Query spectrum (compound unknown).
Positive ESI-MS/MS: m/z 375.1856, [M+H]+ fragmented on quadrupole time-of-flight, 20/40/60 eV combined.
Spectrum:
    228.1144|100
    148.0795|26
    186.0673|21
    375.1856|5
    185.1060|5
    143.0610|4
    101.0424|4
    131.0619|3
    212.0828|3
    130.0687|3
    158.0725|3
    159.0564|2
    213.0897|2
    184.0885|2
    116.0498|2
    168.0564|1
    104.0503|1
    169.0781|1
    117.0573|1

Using [M+H]+, the arithmetic 375.1856 - 1.0073 gives 374.1783 Da for M.
Filtering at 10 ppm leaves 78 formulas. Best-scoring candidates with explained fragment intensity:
C19H23F5N2 +0.5 ppm, 95%
C17H20F2N8 +1.1 ppm, 95%
C19H26N4O2S +1.8 ppm, 100%
C17H31N2O3PS -2.6 ppm, 96%
C14H27ClN8S +4.1 ppm, 94%
Fragment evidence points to C19H26N4O2S; deviation +1.8 ppm, 9 rings plus double bonds.
Top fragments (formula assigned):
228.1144 C13H14N3O+, loss of C6H13NOS
212.0828 C12H10N3O+, loss of C7H17NOS
186.0673 C10H8N3O+, loss of C9H19NOS
148.0795 C6H14NOS+, loss of C13H13N3O
143.0610 C9H7N2+, loss of C10H20N2O2S
101.0424 C5H9S+, loss of C14H18N4O2
These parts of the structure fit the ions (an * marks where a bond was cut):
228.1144 *C(=O)Nc1cnn(-c2ccccc2)c1C(C)C
186.0673 *C(=O)Nc1cnn(-c2ccccc2)c1*
148.0795 *N1CCS(=O)CC(C)C1
143.0610 *c1cnn(-c2ccccc2)c1*
In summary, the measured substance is CC1CN(C(=O)Nc2cnn(-c3ccccc3)c2C(C)C)CCS(=O)C1, of composition C19H26N4O2S.
